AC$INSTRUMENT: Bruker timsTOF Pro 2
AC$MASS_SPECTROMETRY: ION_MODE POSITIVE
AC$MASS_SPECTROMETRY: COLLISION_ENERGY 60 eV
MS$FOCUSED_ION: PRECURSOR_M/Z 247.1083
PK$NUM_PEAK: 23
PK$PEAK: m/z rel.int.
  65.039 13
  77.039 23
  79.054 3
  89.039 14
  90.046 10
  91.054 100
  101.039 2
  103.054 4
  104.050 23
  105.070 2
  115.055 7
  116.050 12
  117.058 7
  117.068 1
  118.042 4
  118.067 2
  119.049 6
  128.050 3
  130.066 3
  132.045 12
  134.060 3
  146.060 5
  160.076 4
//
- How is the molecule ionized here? [M+H-CH3OH]+
- What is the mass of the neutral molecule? 278.1267
- Possible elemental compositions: C14H18N2O4 (+2.1 ppm), C17H17F3 (-3.6 ppm), C8H19N6O3P (+5.8 ppm), C12H15FN6O (-6.8 ppm), C15H19FN2S (+7.0 ppm); 19 CHNOPSFCl formulas within 10 ppm
- What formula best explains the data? C14H18N2O4
- Which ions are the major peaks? 132.045 C8H6NO+; 117.058 C8H7N+; 116.050 C8H6N+; 104.050 C7H6N+; 91.054 C7H7+; 90.046 C7H6+; 89.039 C7H5+; 77.039 C6H5+
- Determine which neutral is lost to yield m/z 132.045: C5H9NO2
- Which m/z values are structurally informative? 91.054 = benzyl/tropylium; 77.039 = phenyl
- Please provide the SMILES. COCc1ccccc1C(=O)N1CCOC(C(N)=O)C1
